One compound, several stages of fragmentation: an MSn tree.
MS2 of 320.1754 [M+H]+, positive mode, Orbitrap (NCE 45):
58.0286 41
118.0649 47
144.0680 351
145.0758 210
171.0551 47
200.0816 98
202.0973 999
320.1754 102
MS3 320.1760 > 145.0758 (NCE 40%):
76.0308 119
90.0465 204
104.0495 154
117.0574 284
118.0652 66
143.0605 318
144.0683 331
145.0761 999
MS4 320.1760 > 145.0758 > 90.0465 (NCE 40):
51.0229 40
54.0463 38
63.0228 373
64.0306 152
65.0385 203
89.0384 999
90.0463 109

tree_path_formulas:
C20H22N3O+ -(C11H13NO)-> C9H9N2+ -(C2H3N2)-> C7H6+
Formula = C20H21N3O
Smiles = Cc1ccc(C(C)N(C)C(=O)c2ccc(-n3ccnc3)cc2)cc1
